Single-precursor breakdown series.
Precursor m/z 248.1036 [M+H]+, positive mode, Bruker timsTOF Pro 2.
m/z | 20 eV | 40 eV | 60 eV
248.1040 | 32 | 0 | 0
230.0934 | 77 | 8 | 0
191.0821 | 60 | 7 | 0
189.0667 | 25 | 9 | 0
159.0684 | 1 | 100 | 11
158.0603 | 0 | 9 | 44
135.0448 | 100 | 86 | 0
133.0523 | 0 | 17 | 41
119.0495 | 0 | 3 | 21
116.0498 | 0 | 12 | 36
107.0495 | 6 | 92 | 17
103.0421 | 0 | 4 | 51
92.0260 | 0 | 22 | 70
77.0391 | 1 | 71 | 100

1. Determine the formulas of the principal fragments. 230.0934 C12H12N3O2+; 191.0821 C10H11N2O2+; 189.0667 C10H9N2O2+; 107.0495 C7H7O+; 92.0260 C4H2N3+; 77.0391 C6H5+
2. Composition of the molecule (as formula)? C12H13N3O3
3. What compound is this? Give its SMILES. CNC(=O)Cc1noc(-c2cccc(OC)c2)n1
